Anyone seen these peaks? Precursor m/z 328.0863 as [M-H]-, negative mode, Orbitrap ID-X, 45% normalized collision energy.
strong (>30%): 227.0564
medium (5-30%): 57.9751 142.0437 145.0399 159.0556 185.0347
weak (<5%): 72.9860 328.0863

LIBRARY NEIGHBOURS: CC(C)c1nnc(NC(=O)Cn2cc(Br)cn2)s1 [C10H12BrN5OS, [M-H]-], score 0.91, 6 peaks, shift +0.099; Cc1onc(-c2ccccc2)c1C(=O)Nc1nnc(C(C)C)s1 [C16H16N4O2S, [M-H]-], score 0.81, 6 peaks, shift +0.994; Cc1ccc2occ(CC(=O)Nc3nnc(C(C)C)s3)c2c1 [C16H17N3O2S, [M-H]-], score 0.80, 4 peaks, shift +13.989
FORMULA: C15H15N5O2S
PRECURSOR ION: C15H14N5O2S-
SMILES: c1nc2ccccc2c(=O)n1CC(=O)Nc1nnc(CCC)s1
